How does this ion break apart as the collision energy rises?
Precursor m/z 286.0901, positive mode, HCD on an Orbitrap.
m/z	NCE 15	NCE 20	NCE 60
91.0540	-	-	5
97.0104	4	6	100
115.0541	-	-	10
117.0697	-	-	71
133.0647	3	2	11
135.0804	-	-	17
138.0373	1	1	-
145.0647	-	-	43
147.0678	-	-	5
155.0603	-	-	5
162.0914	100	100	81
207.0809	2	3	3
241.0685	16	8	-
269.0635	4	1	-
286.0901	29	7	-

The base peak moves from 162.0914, C10H12NO+, at the lowest energy to 97.0104, C5H5S+, at the highest.
1. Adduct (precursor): [M+H-H2O]+
2. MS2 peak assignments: 241.0685 C15H13OS+, 162.0914 C10H12NO+, 145.0647 C10H9O+, 135.0804 C9H11O+, 133.0647 C9H9O+, 117.0697 C9H9+, 97.0104 C5H5S+
3. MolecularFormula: C16H17NO3S
4. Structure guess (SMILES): O=C(Cc1ccsc1)NCC(O)c1ccc2c(c1)CCO2
